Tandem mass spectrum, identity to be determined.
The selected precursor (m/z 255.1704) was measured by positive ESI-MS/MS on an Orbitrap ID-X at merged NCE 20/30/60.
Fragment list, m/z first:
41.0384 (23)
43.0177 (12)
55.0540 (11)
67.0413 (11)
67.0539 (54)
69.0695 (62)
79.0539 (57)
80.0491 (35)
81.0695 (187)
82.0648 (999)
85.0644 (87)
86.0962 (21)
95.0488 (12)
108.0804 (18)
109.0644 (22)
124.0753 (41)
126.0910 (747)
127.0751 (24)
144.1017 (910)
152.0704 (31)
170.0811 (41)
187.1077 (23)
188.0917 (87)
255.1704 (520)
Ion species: [M+H]+
What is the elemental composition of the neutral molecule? C13H22N2O3
What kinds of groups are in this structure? carboxylic acid; urea; pyrrolidine
Which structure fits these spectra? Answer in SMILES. O=C(O)CCC1CCN(C(=O)NC2CCCC2)C1
